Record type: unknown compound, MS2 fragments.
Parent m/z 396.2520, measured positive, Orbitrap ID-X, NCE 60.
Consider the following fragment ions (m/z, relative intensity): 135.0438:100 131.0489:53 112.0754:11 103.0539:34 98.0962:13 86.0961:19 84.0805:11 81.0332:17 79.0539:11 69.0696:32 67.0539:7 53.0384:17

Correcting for [M+H]+, the parent compound comes out at 396.2520 - 1.0073 = 395.2447 Da.
19 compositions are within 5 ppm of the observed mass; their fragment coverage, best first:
C18H30FN7O2 +0.6 ppm, 100%
C19H34N5O2P -0.7 ppm, 100%
C25H33NO3 -3.3 ppm, 100%
Tied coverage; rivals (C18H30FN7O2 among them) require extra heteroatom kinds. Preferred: C25H33NO3, -3.3 ppm, RDBE 10.
The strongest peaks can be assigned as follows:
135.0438 C8H7O2+, loss of C17H27NO
131.0489 C9H7O+, loss of C16H27NO2
112.0754 C6H10NO+, loss of C19H24O2
103.0539 C8H7+, loss of C17H27NO3
98.0962 C6H12N+, loss of C19H22O3
86.0961 C5H12N+, loss of C20H22O3
81.0332 C5H5O+, loss of C20H29NO2
69.0696 C5H9+, loss of C20H25NO3
53.0384 C4H5+, loss of C21H29NO3
Structural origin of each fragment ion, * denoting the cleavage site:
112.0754 *C(=O)N1CCCCC1
86.0961 *N1CCCCC1
81.0332 *C=CC=CC(*)=O
Natural-product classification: Alkaloids; Lysine alkaloids
Q: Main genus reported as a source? Piper
Here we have Piperchabamide c, C25H33NO3, whose SMILES is O=C(C=CC=CCCCCCCC=Cc1ccc2c(c1)OCO2)N1CCCCC1.
